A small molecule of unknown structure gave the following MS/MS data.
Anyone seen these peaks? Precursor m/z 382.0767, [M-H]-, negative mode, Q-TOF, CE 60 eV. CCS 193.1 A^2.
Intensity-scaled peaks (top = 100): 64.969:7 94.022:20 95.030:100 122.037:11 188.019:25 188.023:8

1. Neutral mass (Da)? 383.0839
2. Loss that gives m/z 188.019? C10H10O4
3. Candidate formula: C17H18FNO6S
4. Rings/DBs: 9
5. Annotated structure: COc1ccc(CN(C)S(=O)(=O)c2ccc(F)c(C(=O)O)c2)cc1OC
6. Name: 5-{[(3,4-dimethoxyphenyl)methyl](methyl)sulfamoyl}-2-fluorobenzoic acid
